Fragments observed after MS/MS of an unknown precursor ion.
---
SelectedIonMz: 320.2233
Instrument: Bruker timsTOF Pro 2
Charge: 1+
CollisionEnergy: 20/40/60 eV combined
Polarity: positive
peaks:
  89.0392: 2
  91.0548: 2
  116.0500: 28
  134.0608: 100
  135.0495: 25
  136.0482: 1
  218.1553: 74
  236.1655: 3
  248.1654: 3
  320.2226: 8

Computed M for [M+H]+: 320.2233 - 1.0073 = 319.2160
Filtering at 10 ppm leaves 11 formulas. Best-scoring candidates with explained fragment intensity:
C19H29NO3 +4.0 ppm, 89%
C13H30N5O2P +7.2 ppm, 33%
C12H26FN7O2 +8.8 ppm, 33%
C16H31ClFN3 -9.5 ppm, 73%
Looks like C19H29NO3 is the answer: fragments fit, +4.0 ppm, RDBE 6.
What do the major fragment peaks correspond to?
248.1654 C15H22NO2+, loss of C4H8O
218.1553 C14H20NO+, loss of C5H10O2
134.0608 C8H8NO+, loss of C11H22O2
116.0500 C8H6N+, loss of C11H24O3
Likely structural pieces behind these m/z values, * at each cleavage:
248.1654 *C(*)OCc1ccccc1C(=O)NC(C)C(C)(C)C
218.1553 *Cc1ccccc1C(=O)NC(C)C(C)(C)C
134.0608 *Cc1ccccc1C(=O)N*
The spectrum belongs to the C19H29NO3 compound CC(NC(=O)c1ccccc1COC1CCOCC1)C(C)(C)C.
The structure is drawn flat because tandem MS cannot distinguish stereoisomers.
